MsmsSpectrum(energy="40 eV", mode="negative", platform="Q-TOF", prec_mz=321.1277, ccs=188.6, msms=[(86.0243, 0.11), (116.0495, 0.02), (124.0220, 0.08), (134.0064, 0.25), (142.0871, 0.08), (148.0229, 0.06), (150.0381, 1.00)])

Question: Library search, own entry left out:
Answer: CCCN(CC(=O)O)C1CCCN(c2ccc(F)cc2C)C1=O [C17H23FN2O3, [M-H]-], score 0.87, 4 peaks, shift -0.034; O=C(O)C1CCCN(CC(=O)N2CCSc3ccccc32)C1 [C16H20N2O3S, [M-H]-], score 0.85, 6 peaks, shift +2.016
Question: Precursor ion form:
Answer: [M-H]-
Question: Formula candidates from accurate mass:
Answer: C16H22N2O3S (-0.4 ppm), C14H24FO5P (+1.4 ppm), C9H19FN8O2S (+4.4 ppm), C14H21F3N2OS (+7.2 ppm), C8H18F4N6O3 (-8.3 ppm); 46 CHNOPSFCl formulas within 10 ppm
Question: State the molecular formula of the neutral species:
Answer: C16H22N2O3S
Question: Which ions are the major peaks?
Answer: 150.0381 C8H8NS-, 142.0871 C7H12NO2-, 134.0064 C7H4NS-, 124.0220 C6H6NS-, 86.0243 C3H4NO2-
Question: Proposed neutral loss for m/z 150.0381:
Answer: C8H13NO3
Question: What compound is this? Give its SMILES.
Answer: N(CC(=O)O)(CC(=O)N1CCSc2ccccc21)C(C)CC
Question: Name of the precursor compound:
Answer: 2-[(butan-2-yl)[2-(3,4-dihydro-2H-1,4-benzothiazin-4-yl)-2-oxoethyl]amino]acetic acid
